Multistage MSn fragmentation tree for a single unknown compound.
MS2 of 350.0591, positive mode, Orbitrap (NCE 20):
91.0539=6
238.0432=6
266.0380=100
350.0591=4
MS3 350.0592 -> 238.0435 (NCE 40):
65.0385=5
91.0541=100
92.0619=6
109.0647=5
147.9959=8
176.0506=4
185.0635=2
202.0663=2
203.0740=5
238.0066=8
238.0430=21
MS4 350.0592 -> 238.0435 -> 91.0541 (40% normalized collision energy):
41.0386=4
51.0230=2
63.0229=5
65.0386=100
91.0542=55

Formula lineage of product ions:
C17H14ClFNO4+ -(C5H4O3)-> C12H10ClFNO+ -(C5H3ClFNO)-> C7H7+
ADDUCT	[M+H]+
FORMULA	C17H13ClFNO4
CLASS	Benzene and substituted derivatives / 2-phenoxypropionic acid esters
SMILES	C#CCOC(=O)C(C)Oc1ccc(Oc2ncc(Cl)cc2F)cc1
NAME	Clodinafop-Propargyl
